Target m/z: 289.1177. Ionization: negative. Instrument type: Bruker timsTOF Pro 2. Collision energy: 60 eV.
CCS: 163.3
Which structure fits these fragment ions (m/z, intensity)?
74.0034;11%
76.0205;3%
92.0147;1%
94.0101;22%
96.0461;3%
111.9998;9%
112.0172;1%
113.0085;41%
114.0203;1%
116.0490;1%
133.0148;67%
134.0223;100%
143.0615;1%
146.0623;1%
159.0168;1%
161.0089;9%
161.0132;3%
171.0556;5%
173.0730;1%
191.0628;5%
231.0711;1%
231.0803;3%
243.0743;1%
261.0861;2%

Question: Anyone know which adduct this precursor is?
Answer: [M-H]-
Question: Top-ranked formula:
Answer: C13H17F3N2O2
Question: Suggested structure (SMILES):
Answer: O=C(NCC1(CCO)CCC1)c1ccc(C(F)(F)F)[nH]1
